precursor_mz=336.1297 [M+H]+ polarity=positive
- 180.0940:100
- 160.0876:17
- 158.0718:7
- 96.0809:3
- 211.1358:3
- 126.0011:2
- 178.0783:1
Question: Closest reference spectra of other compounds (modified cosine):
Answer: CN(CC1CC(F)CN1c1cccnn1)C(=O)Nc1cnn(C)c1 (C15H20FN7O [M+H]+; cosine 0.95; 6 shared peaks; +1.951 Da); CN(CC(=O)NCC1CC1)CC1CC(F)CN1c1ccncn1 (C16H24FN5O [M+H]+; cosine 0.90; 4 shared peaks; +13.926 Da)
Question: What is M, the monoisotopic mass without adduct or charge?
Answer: 335.1216
Question: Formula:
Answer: C15H18FN5OS
Question: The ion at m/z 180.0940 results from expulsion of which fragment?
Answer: C6H8N2OS
Question: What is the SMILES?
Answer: CN(CC1CC(F)CN1c1cccnn1)C(=O)Nc1ccsc1
Question: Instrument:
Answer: Bruker timsTOF Pro 2
Question: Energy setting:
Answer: 40 eV
Question: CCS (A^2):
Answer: 176.9
